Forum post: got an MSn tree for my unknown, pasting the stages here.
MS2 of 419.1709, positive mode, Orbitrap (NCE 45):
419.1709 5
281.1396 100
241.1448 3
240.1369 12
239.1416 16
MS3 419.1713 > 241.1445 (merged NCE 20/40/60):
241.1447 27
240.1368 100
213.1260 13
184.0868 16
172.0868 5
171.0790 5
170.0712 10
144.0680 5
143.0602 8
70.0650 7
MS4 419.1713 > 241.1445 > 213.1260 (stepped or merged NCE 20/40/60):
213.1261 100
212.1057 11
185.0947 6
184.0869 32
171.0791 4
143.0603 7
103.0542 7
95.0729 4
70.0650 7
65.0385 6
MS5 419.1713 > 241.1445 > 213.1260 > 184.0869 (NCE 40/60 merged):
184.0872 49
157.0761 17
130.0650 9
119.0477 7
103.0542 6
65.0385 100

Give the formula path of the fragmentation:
C23H23N4O4+ -(C9H6O4)-> C14H17N4+ -(CH2N)-> C13H15N3+ -(C2H5)-> C11H10N3+
Adduct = [M+H]+
Formula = C23H22N4O4
Smiles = O=C(COc1ccc2c(c1)OCO2)Nc1ccc(-c2ccc(N3CCCC3)nn2)cc1
